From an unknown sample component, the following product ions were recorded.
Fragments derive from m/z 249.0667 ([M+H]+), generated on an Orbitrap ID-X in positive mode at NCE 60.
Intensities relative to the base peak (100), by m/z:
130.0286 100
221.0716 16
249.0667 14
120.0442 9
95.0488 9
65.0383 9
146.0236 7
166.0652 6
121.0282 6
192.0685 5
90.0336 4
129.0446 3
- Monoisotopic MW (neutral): 248.0586
- Ion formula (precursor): C15H9N2O2+
- Which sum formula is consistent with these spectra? C15H8N2O2
- Which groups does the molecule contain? ketone, benzene ring, pyrimidine
- In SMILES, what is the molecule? O=C1c2ccccc2-n2c1nc1ccccc1c2=O
- Compound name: Tryptanthrin
- From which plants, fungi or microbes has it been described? Isatis tinctoria, Calanthe discolor
